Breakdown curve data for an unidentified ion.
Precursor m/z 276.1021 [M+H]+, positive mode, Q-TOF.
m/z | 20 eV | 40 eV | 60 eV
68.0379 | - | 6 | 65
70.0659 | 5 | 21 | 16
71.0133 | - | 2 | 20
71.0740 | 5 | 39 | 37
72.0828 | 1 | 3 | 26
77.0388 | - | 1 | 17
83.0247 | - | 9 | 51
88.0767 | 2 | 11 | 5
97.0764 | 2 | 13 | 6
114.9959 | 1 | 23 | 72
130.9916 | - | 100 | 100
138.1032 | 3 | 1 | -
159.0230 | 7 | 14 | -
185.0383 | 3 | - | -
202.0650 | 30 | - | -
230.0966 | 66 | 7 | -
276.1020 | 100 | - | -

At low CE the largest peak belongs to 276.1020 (C10H18N3O4S+); by high CE, 130.9916 (C3H3N2O2S+) is largest.
Can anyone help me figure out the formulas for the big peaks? 230.0966 C9H16N3O2S+; 202.0650 C7H12N3O2S+; 159.0230 C5H7N2O2S+; 130.9916 C3H3N2O2S+; 114.9959 C3H3N2OS+; 97.0764 C5H9N2+; 88.0767 C4H10NO+; 71.0740 C4H9N+. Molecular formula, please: C10H17N3O4S. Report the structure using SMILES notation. CCn1nccc1S(=O)(=O)NC(C(=O)O)C(C)C.
